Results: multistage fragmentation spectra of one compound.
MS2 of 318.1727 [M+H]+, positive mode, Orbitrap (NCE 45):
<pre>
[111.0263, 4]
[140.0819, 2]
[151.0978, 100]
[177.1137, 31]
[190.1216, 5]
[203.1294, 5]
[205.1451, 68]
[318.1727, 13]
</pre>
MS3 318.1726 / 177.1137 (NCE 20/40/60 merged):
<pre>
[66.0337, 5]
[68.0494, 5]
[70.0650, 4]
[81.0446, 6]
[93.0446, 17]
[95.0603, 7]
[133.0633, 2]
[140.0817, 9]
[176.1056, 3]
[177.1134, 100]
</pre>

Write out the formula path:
C16H21FN5O+, minus C7H8FNO gives C9H13N4+
1. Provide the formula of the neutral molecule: C16H20FN5O
2. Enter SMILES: CN(C)c1ccnc(N2CCC(COc3ccc(F)cn3)C2)n1
